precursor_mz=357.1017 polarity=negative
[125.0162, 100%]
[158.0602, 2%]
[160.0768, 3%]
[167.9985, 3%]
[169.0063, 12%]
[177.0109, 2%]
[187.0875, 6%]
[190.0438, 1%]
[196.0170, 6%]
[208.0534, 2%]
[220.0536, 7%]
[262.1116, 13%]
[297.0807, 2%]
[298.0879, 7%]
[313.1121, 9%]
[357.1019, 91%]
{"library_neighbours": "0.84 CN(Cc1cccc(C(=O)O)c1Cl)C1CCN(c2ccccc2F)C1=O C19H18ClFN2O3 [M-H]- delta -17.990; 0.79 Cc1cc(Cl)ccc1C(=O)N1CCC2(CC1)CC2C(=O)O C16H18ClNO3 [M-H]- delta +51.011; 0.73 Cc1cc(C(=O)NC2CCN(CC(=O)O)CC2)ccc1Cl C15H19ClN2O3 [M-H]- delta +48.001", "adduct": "[M-H]-", "candidate_formulas": "C19H19ClN2O3 (+1.6 ppm), C14H20Cl2N6O (+3.9 ppm), C16H18F3N2O2P (+8.9 ppm); 105 CHNOPSFCl formulas within 10 ppm", "formula": "C19H19ClN2O3", "fragments": "313.1121 C18H18ClN2O-, 298.0879 C17H15ClN2O-, 262.1116 C17H14N2O-, 220.0536 C12H11ClNO-, 196.0170 C9H7ClNO2-, 187.0875 C11H11N2O-, 169.0063 C8H6ClO2-, 125.0162 C7H6Cl-", "smiles": "c1ccc(Cl)c(CN(C)C2CCN(c3ccccc3)C2=O)c1C(=O)O", "instrument": "Bruker timsTOF Pro 2", "collision_energy": "20 eV", "ccs": "184.7"}
